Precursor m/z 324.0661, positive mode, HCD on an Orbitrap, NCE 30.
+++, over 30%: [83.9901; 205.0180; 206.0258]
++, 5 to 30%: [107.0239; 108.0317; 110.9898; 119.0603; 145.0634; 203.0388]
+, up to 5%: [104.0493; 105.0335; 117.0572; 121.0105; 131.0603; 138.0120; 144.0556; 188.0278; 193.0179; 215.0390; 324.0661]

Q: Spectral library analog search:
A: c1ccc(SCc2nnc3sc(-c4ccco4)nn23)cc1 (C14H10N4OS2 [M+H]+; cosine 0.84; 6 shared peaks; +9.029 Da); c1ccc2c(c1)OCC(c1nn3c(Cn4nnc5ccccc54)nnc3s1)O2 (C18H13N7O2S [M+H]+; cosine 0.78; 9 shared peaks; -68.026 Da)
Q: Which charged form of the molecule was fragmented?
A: [M+H]+
Q: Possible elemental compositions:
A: C14H9N7OS (-0.3 ppm), C19H11F2NS (+2.5 ppm), C11H7F2N7O3 (+3.0 ppm), C11H15F2N3O2S2 (+4.5 ppm), C13H13F4NO2S (-4.6 ppm); 39 CHNOPSFCl formulas within 5 ppm
Q: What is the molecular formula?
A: C14H9N7OS
Q: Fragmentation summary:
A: 206.0258 C8H6N4OS+, 205.0180 C8H5N4OS+, 193.0179 C7H5N4OS+
Q: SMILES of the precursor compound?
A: c1coc(-c2nn3c(Cn4nnc5ccccc54)nnc3s2)c1
